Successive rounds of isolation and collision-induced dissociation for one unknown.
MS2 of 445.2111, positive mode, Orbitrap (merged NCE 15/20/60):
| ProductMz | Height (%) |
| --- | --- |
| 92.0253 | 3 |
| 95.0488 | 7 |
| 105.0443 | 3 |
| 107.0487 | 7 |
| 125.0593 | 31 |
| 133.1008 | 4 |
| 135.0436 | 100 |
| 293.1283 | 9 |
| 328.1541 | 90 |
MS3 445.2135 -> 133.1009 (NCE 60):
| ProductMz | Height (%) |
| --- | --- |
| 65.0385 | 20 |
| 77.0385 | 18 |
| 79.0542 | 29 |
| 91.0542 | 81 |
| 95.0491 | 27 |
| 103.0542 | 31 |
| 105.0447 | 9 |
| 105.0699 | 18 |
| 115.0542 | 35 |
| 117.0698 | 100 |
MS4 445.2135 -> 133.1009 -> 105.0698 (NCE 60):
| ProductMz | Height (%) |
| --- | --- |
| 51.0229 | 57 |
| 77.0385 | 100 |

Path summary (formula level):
C27H29N2O4+ -(C17H16N2O4)-> C10H13+ -(C2H4)-> C8H9+
ADDUCT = [M+H]+
FORMULA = C27H28N2O4
SMILES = CCOc1ccc(C(CNC(=O)c2cccc(OC)c2)c2c[nH]c3ccccc23)cc1OC
